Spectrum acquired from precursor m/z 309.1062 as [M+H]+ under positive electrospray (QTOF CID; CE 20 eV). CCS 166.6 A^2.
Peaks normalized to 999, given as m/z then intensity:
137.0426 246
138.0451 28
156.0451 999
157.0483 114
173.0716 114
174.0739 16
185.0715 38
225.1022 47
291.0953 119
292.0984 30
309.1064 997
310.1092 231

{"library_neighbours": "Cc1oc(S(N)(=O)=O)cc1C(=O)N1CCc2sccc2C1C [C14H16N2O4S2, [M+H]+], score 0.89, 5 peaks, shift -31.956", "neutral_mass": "308.0983", "formula": "C18H16N2OS", "precursor_ion": "C18H17N2OS+", "fragments": "291.0953 C18H15N2S+, 156.0451 C10H6NO+, 137.0426 C8H9S+", "rdbe": "12", "groups": "amide, benzene ring, pyridine, pyrrolidine, thiophene", "smiles": "O=C(c1cccc2cccnc12)N1CCCC1c1cccs1", "name": "8-[2-(thiophen-2-yl)pyrrolidine-1-carbonyl]quinoline"}
